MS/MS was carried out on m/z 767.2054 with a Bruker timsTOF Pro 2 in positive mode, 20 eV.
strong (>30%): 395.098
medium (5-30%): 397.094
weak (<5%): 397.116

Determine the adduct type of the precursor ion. [2M+Na]+. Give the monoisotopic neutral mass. 372.1079. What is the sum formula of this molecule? C18H20N4OS2. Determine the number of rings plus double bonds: 11.
